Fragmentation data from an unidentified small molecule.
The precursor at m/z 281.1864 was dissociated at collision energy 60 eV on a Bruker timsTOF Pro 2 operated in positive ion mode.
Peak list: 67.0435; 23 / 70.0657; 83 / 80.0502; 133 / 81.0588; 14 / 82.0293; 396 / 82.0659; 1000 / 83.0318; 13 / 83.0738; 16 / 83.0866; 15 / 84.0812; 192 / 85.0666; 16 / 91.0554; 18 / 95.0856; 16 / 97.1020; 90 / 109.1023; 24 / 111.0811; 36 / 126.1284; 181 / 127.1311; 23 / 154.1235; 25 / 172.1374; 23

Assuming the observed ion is [M+H]+, M is 281.1864 - 1.0073 = 280.1791 Da.
Exam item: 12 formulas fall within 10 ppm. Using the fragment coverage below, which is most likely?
C8H24N8OS -0.9 ppm, 69%
C15H24N2O3 +1.5 ppm, 93%
C13H26F2N2S +2.3 ppm, 69%
C9H25N6O2P +5.2 ppm, 71%
C13H21FN6 -7.3 ppm, 75%
No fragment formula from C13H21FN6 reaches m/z 111.0811, yet C15H24N2O3 explains it as C7H11O+.
Fragment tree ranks C15H24N2O3 first (+1.5 ppm, RDBE 5).
Identify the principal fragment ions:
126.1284 C8H16N+, loss of C7H9NO3
97.1020 C7H13+, loss of C8H12N2O3
84.0812 C5H10N+, loss of C10H15NO3; tetrahydropyridinium (piperidine type)
82.0659 C5H8N+, loss of C10H17NO3
82.0293 C4H4NO+, loss of C11H21NO2
80.0502 C5H6N+, loss of C10H19NO3
70.0657 C4H8N+, loss of C11H17NO3
Cleavage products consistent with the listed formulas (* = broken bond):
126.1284 *N1CCC(C(*)(C)C)CC1
84.0812 *C1CCN(*)CC1
82.0659 *C1CCN(*)CC1
80.0502 *C1CCN(*)CC1
Output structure CCc1nocc1CN1CCC(C(C)(C)C(=O)O)CC1, formula C15H24N2O3.
